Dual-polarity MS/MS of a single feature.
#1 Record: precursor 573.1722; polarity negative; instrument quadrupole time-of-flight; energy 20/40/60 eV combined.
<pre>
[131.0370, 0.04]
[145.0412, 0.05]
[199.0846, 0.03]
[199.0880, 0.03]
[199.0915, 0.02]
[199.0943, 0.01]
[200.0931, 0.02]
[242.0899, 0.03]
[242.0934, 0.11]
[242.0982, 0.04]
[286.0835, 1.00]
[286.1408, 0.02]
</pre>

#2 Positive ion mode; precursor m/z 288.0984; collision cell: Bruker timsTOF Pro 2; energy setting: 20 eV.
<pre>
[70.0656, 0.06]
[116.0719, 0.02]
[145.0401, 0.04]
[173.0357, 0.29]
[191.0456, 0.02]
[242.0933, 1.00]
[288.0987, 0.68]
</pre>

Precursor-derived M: 287.0897 from 573.1722 as [2M-H]-; 287.0911 from 288.0984 as [M+H]+.
So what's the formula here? C14H13N3O4
Label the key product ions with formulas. from the [M+H]+ precursor, 242.0933 C13H12N3O2+, 173.0357 C9H5N2O2+, 145.0401 C8H5N2O+, 70.0656 C4H8N+
Putative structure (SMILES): O=C(O)C1CCCN1C(=O)c1n[nH]c(=O)c2ccccc12
